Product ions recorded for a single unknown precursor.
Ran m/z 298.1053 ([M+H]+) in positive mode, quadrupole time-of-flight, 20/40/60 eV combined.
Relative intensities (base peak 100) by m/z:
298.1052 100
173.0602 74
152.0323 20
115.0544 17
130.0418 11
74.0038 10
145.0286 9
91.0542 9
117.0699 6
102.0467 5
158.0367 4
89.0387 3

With [M+H]+ as the ion type, we get M = 298.1053 - 1.0073 = 297.0980.
Elemental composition C15H14F3NO2 (+1.2 ppm, RDBE 8), picked from 38 formulas within 10 ppm.
What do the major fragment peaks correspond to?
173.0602 C11H9O2+, loss of C4H6F3N
152.0323 C5H5F3NO+, loss of C10H10O
145.0286 C9H5O2+, loss of C6H10F3N
130.0418 C9H6O+, loss of C6H9F3NO
117.0699 C9H9+, loss of C6H6F3NO2
115.0544 C9H7+, loss of C6H8F3NO2
91.0542 C7H7+, loss of C8H8F3NO2; benzyl/tropylium
Fragments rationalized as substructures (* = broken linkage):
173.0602 *C(=O)c1coc2ccc(CC)cc12
152.0323 *C(=O)N1CC(C(F)(F)F)C1
145.0286 *C(=O)c1coc2ccc(*)cc12
130.0418 *Cc1ccc2occ(*)c2c1
Candidate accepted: c1c(CC)ccc2occ(C(=O)N3CC(C(F)(F)F)C3)c12, C15H14F3NO2.
